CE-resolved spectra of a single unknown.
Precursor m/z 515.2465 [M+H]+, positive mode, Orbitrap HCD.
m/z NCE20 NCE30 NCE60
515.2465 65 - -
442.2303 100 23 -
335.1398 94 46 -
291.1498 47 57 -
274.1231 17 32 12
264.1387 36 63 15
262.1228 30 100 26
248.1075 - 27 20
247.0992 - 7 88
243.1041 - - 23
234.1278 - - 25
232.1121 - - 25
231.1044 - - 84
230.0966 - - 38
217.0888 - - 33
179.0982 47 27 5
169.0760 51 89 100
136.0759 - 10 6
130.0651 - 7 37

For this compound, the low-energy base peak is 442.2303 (C28H29FN3O+) and the high-energy base peak is 169.0760 (C11H9N2+).
1. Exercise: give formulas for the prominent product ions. 442.2303 C28H29FN3O+, 335.1398 C20H19N2O3+, 274.1231 C19H16NO+, 264.1387 C18H18NO+, 262.1228 C18H16NO+, 248.1075 C17H14NO+, 234.1278 C17H16N+, 232.1121 C17H14N+
2. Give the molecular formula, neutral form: C30H31FN4O3
3. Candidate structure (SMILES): COc1ccc(C2NC(C(=O)O)Cc3c2[nH]c2ccccc32)cc1CN1CCN(c2ccccc2F)CC1
4. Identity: trans-Ned 19
